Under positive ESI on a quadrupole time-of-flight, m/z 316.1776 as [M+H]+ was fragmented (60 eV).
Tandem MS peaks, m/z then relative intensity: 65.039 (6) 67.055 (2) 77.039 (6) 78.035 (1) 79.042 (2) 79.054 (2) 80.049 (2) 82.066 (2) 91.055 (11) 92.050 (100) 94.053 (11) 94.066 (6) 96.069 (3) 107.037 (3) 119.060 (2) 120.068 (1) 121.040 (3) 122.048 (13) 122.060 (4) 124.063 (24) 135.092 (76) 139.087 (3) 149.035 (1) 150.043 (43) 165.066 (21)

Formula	C16H21N5O2
Smiles	COc1ccc(C)nc1NC(=O)NCc1cc(C2CC2)n(C)n1
